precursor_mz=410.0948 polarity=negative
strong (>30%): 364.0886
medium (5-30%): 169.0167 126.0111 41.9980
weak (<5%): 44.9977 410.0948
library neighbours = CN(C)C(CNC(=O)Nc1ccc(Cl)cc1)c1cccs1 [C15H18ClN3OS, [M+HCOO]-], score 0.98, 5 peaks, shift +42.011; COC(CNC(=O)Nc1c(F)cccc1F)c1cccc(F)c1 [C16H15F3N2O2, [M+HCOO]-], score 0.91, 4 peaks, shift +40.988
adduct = [M+HCOO]-
neutral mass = 365.0965
formula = C17H20ClN3O2S
precursor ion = C18H21ClN3O4S-
fragments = 364.0886 C17H19ClN3O2S-, 169.0167 C7H6ClN2O-, 126.0111 C6H5ClN-, 41.9980 CNO-
smiles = O=C(NCC(c1cccs1)N1CCOCC1)Nc1cccc(Cl)c1
instrument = Orbitrap ID-X
collision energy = NCE 15%
